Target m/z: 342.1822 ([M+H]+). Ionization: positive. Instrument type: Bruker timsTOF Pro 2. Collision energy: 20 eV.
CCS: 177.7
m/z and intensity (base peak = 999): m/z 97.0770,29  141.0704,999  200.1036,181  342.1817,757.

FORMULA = C19H23N3O3
SMILES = O=C(O)CNC(=O)CN1CCN(Cc2cccc3ccccc23)CC1
